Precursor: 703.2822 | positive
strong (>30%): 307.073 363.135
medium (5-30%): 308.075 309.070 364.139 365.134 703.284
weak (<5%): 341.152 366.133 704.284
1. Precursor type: [2M+Na]+
2. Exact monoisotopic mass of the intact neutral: 340.1457
3. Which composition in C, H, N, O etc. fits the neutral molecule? C16H24N2O4S
4. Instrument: Bruker timsTOF Pro 2
5. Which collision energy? stepped 20/40/60 eV
6. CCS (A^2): 273.9
